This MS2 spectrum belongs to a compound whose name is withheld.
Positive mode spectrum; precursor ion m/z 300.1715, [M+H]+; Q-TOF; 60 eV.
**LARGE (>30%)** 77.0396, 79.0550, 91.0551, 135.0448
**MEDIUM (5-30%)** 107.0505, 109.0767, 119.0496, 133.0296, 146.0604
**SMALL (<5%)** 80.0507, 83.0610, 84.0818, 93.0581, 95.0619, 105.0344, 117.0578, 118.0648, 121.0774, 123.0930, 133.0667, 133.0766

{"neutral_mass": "299.1634", "precursor_ion": "C17H22N3O2+", "fragments": "135.0448 C8H7O2+, 79.0550 C6H7+, 77.0396 C6H5+", "diagnostic_ions": "105.0344 = benzoyl; 91.0551 = benzyl/tropylium; 77.0396 = phenyl", "formula": "C17H21N3O2", "smiles": "n1ccc(C2CCN(Cc3ccccc3C(=O)O)CC2)n1C"}
